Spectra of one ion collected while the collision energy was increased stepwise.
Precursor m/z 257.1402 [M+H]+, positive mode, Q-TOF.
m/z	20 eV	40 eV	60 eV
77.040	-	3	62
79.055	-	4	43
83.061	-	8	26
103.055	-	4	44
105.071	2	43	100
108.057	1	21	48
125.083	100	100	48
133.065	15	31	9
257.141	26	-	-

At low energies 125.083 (C5H9N4+) dominates the spectrum; 105.071 (C8H9+) does so at high energies.
Formula: C14H16N4O
Smiles: c1(NC2CCOc3ccccc32)cc(C)nc(N)n1
